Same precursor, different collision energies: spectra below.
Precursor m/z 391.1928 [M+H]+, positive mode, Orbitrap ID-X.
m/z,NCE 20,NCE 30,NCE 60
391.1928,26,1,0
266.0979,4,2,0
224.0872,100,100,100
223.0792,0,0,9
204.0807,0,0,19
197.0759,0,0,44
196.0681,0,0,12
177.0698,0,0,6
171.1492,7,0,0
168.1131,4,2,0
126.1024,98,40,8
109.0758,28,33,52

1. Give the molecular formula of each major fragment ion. 224.0872 C15H11FN+, 204.0807 C15H10N+, 126.1024 C6H12N3+, 109.0758 C6H9N2+
2. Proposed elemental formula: C23H23FN4O
3. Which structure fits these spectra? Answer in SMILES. Cn1cc(CCNC(=O)CCc2c(-c3ccccc3)[nH]c3ccc(F)cc23)cn1
4. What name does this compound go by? 3-(5-fluoro-2-phenyl-1H-indol-3-yl)-N-[2-(1-methyl-1H-pyrazol-4-yl)ethyl]propanamide
